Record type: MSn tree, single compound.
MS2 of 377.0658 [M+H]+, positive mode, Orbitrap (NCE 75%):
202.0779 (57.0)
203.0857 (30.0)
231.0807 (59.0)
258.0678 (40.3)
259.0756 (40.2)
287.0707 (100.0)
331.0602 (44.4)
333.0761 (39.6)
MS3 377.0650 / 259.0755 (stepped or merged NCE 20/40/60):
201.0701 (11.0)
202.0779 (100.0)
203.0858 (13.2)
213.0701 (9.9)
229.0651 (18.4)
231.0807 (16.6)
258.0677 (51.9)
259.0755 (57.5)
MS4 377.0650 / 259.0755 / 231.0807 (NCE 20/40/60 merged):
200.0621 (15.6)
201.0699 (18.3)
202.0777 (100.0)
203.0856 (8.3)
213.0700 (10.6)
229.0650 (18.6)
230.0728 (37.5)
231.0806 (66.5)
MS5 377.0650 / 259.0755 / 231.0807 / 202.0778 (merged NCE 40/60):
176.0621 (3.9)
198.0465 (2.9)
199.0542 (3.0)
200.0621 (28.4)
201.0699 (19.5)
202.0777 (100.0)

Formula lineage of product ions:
C21H13O7+, minus C3H2O5 gives C18H11O2+, minus CO gives C17H11O+, minus CHO gives C16H10+
1. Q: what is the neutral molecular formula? C21H12O7
2. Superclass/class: Benzopyrans / 1-benzopyrans
3. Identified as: 6-Carboxyfluorescein
4. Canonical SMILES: O=C1OC2(c3ccc(O)cc3Oc3cc(O)ccc32)c2cc(C(=O)O)ccc21
